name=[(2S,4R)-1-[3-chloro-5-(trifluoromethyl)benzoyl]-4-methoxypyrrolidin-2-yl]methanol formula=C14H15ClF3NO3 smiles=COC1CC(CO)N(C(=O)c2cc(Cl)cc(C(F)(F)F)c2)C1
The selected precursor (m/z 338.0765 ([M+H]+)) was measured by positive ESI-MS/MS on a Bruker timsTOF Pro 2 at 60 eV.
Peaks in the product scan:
pk 144.0192 5, pk 178.9877 100 C7H3ClF3+, pk 193.0035 2, pk 206.9856 20
